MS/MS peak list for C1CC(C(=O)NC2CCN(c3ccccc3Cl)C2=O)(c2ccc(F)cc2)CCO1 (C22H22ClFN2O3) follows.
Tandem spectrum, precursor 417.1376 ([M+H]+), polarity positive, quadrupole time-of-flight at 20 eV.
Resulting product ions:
> 30 %: 179.088 [C11H12FO+] 211.064 417.139 [C22H23ClFN2O3+] | 5–30 %: 221.048 399.128 [C22H21ClFN2O2+] | ≤ 5 %: 109.045 [C7H6F+] 140.027 149.077 [C10H10F+]
CCS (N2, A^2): 196.9
